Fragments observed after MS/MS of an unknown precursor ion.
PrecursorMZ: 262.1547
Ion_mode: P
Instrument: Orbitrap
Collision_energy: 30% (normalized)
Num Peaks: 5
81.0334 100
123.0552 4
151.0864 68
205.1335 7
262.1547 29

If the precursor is [M+H]+, then M = 262.1547 - 1.0073 = 261.1474 Da.
5 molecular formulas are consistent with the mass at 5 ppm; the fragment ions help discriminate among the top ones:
C14H19N3O2 -1.2 ppm, 100%
C9H20ClN7 +2.1 ppm, 4%
C7H19N9S -3.8 ppm, 0%
C9H19F4N3O +3.8 ppm, 0%
C7H16FN9O +4.7 ppm, 100%
Tie-break: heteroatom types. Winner C14H19N3O2 (-1.2 ppm, RDBE 7); runner-up C7H16FN9O needs more element kinds.
Can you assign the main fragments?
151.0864 C8H11N2O+, loss of C6H9NO
123.0552 C6H7N2O+, loss of C8H13NO
81.0334 C5H5O+, loss of C9H15N3O
Matched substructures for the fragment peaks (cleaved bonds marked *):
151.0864 *C(=O)c1c(C)nn(CC)c1C
123.0552 *C(=O)c1c(C)nn(*)c1C
81.0334 *Cc1ccoc1
We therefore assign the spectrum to CCn1nc(C)c(C(=O)N(C)Cc2ccoc2)c1C, a compound of formula C14H19N3O2.
